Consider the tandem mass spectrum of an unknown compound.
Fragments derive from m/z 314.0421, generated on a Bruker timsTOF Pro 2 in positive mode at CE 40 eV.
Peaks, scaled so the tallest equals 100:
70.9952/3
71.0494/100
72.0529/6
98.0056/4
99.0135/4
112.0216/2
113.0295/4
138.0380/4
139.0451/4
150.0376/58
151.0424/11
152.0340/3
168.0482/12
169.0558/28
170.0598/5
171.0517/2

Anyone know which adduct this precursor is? [M+H]+
So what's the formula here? C14H13ClFNO2S
Structural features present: benzene ring; thiazole; aryl fluoride; aryl chloride
Resolved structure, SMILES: Fc1ccc(Cl)c(OCc2csc(C3CCCO3)n2)c1
Exam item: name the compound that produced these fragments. 4-[(2-chloro-5-fluorophenoxy)methyl]-2-(oxolan-2-yl)-1,3-thiazole
